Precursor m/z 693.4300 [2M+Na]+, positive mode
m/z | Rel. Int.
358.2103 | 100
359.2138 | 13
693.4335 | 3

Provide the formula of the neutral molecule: C18H29N3O3
PRECURSOR_FORMULA: C36H58N6NaO6+
Instrument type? Bruker timsTOF Pro 2
Collision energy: 20 eV
CCS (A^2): 271.6
